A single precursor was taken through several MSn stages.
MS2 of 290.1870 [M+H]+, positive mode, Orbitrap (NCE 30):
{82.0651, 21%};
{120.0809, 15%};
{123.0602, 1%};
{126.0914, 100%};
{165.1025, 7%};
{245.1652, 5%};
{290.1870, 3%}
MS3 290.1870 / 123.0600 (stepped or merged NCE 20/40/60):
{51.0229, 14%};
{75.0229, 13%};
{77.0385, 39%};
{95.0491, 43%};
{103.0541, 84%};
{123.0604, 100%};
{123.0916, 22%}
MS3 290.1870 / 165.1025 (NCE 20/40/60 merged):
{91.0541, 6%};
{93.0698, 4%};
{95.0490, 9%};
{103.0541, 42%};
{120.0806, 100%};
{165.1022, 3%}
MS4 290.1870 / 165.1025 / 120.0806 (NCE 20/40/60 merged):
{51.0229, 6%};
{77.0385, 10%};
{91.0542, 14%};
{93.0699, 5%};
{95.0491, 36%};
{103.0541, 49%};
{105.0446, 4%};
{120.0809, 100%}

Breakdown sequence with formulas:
C16H24N3O2+, minus C7H11NO gives C9H13N2O+, minus CH3NO gives C8H10N+
Molecular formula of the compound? C16H23N3O2
Name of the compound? 3-phenyl-2-[3-(pyrrolidin-3-yl)propanamido]propanamide
Top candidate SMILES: NC(=O)C(Cc1ccccc1)NC(=O)CCC1CCNC1
